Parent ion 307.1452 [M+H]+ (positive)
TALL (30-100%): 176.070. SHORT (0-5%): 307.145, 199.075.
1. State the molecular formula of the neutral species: C19H18N2O2
2. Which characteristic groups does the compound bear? lactam, alcohol, benzene ring, indole
3. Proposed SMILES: Cn1cc(C2c3ccccc3C(=O)N2CCO)c2ccccc21
4. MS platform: Orbitrap ID-X
5. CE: NCE 20
